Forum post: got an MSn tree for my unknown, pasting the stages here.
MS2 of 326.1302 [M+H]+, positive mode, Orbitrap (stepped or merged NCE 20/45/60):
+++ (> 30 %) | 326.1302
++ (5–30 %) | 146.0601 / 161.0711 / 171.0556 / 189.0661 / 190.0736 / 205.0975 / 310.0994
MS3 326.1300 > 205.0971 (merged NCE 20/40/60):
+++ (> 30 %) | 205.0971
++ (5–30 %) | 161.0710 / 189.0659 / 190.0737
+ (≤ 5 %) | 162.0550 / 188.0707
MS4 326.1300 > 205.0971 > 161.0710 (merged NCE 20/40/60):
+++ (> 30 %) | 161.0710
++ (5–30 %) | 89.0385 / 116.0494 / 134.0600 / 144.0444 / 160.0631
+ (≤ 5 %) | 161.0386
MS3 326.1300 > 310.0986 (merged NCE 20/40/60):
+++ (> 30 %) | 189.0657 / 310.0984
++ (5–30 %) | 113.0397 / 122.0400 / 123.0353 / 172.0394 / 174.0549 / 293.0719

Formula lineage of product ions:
C18H17FN3O2+ -(CH4)-> C17H13FN3O2+
1. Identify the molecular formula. C18H16FN3O2
2. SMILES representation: COc1cc2c(cc1OC)-c1[nH]nc(Nc3cccc(F)c3)c1C2
